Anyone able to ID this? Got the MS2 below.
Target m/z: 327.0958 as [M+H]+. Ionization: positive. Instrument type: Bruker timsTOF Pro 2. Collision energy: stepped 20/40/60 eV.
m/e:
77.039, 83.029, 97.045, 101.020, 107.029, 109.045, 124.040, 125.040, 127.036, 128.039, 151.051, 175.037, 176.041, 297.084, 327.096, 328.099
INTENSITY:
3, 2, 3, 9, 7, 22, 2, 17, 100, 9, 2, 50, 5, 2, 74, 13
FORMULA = C15H13F3N2O3
SMILES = O=c1c2c(ncn1Cc1cc(F)ccc1OC(F)F)CCOC2
